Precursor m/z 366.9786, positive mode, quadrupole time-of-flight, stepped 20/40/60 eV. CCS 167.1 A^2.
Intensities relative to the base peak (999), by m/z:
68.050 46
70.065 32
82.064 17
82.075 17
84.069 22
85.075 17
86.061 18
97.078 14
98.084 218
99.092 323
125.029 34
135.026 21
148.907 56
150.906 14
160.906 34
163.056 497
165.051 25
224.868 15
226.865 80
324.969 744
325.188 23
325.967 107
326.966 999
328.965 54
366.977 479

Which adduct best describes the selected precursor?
[M+H]+
Q: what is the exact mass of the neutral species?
365.9707
The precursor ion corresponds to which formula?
C11H16BrN2O3S2+
Interpreted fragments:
324.969 C9H14BrN2O2S2+; 160.906 C4H2BrS+; 99.092 C5H11N2+; 98.084 C5H10N2+; 70.065 C4H8N+; 68.050 C4H6N+
Peak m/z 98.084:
C5H10N2+
Which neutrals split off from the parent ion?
C2H2O (ketene) to 324.969
Which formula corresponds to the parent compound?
C11H15BrN2O3S2
RDBE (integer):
5
Functional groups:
amide, sulfonamide, thiophene, aryl bromide
Structural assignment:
CC(=O)N1CCCN(S(=O)(=O)c2ccc(Br)s2)CC1
